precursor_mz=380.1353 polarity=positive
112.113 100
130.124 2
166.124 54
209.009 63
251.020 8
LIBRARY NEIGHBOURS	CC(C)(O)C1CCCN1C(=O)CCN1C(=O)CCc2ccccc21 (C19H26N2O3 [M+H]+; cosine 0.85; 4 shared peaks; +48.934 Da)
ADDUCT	[M+H]+
FORMULA	C16H21ClF3N3O2
GROUPS	amide, alcohol, pyridine, pyrrolidine, trifluoromethyl, aryl chloride
SMILES	CC(C)(O)C1CCCN1C(=O)CCNc1ncc(C(F)(F)F)cc1Cl
INSTRUMENT	Bruker timsTOF Pro 2
COLLISION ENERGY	40 eV
CCS	185.2
